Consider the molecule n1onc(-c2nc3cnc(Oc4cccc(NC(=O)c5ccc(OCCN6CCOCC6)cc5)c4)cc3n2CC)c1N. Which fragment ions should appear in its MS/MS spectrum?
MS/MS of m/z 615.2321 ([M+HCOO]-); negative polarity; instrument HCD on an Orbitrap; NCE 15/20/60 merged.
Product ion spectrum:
moz: [249.0649,276.0514,353.1030,368.0778,370.0940,378.0983,384.0728,394.0932,396.1092,412.1042,483.1782,511.2089,527.2036,569.2249]
intensity: [2,3,3,7,2,4,3,2,41,18,2,5,2,100]
